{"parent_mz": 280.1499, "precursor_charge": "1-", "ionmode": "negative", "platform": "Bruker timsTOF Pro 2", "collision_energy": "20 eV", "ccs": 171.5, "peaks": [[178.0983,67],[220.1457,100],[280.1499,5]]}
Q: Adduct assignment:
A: [M-H]-
Q: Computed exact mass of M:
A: 281.1562
Q: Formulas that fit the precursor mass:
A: C9H18F3N7 (-1.4 ppm), C19H20FN (-2.9 ppm), C14H23N3OS (+3.5 ppm), C16H21F2NO (-6.9 ppm); 15 CHNOPSFCl formulas within 10 ppm
Q: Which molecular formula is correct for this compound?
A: C14H23N3OS
Q: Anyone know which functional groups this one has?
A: amide, thioether, pyrazole
Q: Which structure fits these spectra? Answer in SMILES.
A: CC(C)c1cc(C(=O)N2CCSC(C(C)C)C2)n[nH]1
